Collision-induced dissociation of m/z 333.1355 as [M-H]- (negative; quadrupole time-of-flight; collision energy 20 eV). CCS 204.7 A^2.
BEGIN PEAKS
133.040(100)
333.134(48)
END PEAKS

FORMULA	C19H18N4O2
FRAGMENTS	133.040 C7H5N2O-
SMILES	O=C1CC(Nc2nc3ccccc3o2)C(c2cccnc2)N1C1CC1
